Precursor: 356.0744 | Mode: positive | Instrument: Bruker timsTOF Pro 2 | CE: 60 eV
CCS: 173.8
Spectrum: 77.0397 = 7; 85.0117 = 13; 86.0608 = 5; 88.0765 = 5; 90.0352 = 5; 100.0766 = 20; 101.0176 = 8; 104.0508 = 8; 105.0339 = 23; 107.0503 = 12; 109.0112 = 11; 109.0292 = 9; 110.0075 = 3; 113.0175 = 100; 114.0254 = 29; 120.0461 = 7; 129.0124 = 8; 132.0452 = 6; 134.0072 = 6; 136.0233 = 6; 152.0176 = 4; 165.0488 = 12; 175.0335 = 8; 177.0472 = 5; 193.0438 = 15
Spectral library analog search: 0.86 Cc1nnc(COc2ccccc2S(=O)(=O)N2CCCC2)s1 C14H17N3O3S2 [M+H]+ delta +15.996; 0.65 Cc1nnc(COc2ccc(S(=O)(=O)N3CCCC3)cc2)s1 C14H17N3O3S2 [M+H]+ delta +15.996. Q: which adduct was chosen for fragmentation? [M+H]+. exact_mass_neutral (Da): 355.0660. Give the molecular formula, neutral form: C14H17N3O4S2. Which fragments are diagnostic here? 77.0397 = phenyl. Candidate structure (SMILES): C1C(CO)CN1S(=O)(=O)c1ccccc1OCc1nnc(C)s1.
